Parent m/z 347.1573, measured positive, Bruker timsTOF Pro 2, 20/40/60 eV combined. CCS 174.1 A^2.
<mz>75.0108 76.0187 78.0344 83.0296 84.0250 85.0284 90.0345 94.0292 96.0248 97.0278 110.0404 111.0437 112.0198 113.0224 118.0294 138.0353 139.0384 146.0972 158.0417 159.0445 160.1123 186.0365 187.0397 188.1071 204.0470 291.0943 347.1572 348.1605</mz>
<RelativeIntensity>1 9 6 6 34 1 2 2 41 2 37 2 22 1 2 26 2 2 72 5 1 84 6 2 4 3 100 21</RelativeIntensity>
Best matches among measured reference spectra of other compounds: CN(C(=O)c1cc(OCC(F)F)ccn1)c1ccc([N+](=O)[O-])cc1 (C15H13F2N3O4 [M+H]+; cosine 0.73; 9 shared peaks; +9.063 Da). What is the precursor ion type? [M+H]+. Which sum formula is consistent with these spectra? C19H20F2N2O2. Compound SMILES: CC1(C)CCN(C(=O)c2ncccc2OCC(F)F)c2ccccc21.
